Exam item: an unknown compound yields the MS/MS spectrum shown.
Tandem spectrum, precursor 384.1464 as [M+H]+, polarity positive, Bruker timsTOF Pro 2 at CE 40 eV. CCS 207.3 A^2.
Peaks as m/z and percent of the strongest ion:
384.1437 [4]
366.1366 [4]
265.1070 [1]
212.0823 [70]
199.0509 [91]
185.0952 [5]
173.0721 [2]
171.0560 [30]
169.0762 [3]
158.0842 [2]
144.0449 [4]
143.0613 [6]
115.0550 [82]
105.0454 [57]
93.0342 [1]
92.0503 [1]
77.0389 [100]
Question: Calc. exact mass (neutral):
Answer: 383.1382
Question: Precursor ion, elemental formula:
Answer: C22H18N5O2+
Question: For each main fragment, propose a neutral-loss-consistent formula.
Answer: 366.1366 C22H16N5O+; 212.0823 C12H10N3O+; 199.0509 C11H7N2O2+; 171.0560 C10H7N2O+; 169.0762 C11H9N2+; 143.0613 C9H7N2+; 77.0389 C6H5+
Question: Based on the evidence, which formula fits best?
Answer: C22H17N5O2
Question: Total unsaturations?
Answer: 17
Question: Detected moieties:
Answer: amide, benzene ring, pyrimidine
Question: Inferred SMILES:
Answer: Cc1nccc(-c2cccc(NC(=O)c3ccc(=O)n(-c4ccccc4)n3)c2)n1
Question: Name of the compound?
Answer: N-[3-(2-methylpyrimidin-4-yl)phenyl]-6-oxo-1-phenyl-1,6-dihydropyridazine-3-carboxamide
